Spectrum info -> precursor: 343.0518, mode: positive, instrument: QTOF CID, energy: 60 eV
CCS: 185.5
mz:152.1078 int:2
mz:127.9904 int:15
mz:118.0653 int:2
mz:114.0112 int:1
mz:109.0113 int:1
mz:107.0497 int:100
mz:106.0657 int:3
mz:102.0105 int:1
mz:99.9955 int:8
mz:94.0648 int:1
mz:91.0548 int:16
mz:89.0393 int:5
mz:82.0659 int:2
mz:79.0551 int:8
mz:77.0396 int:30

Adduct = [M+H]+
Formula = C14H15ClN2O4S
Fragments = 127.9904 C5H3ClNO+, 99.9955 C4H3ClN+, 91.0548 C7H7+, 79.0551 C6H7+, 77.0396 C6H5+
Diagnostic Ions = 91.0548 = benzyl/tropylium, 77.0396 = phenyl
Smiles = O=C(NCc1ccc(S(=O)(=O)CCO)cc1)c1cc(Cl)c[nH]1
